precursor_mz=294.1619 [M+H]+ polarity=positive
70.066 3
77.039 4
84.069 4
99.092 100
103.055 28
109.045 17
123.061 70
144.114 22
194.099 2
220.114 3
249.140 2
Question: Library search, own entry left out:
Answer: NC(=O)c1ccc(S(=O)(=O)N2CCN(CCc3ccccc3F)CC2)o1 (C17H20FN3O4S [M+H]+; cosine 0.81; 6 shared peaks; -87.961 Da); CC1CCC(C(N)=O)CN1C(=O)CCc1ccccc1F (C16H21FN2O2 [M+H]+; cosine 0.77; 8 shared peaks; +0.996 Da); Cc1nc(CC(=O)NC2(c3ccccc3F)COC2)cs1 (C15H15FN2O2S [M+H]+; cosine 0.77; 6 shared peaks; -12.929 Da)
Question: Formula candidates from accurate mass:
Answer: C8H20FN9S (-0.1 ppm), C17H24ClNO (-0.1 ppm), C15H20FN3O2 (+2.3 ppm), C10H23N5O3S (+8.4 ppm), C12H24FN3O2S (-9.2 ppm); 14 CHNOPSFCl formulas within 10 ppm
Question: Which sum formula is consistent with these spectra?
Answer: C15H20FN3O2
Question: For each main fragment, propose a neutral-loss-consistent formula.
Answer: 220.114 C13H15FNO+; 144.114 C6H14N3O+; 123.061 C8H8F+; 109.045 C7H6F+; 103.055 C8H7+; 99.092 C5H11N2+; 84.069 C4H8N2+; 70.066 C4H8N+
Question: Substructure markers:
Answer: 109.045 = fluorobenzyl
Question: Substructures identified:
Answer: amide; tertiary amine; benzene ring; piperazine; aryl fluoride
Question: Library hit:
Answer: 2-{4-[3-(2-fluorophenyl)propanoyl]piperazin-1-yl}acetamide
Question: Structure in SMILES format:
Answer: NC(=O)CN1CCN(C(=O)CCc2ccccc2F)CC1
Question: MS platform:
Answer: Bruker timsTOF Pro 2
Question: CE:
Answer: 40 eV
Question: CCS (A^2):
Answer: 166.3
